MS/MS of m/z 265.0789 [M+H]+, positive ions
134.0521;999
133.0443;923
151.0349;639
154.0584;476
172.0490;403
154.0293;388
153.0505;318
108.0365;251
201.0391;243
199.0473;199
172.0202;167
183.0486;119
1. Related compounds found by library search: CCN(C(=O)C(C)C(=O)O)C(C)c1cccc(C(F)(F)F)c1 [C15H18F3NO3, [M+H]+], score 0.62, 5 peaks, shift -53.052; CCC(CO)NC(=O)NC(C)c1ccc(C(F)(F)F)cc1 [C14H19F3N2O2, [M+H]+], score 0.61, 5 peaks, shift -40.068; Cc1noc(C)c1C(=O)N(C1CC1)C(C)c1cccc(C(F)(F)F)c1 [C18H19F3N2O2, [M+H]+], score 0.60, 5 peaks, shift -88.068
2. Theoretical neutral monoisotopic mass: 264.0722
3. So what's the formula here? C10H11F3N2O3
4. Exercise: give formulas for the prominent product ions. 201.0391 C9H6F3NO+; 199.0473 C9H6F3N2+; 183.0486 C9H7F2NO+; 172.0490 C9H7F3+; 154.0293 C7H5FNO2+
5. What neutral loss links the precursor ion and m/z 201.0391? CH6NO2
6. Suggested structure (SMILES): CC(N)(c1cc([N+](=O)[O-])ccc1F)C(F)(F)CO
7. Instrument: Orbitrap ID-X
8. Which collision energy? NCE 60%
